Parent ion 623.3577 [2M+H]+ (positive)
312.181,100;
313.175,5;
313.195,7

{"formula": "C17H21N5O", "fragments": "312.181 C17H22N5O+", "instrument": "Bruker timsTOF Pro 2", "collision_energy": "40 eV", "ccs": "254.9"}
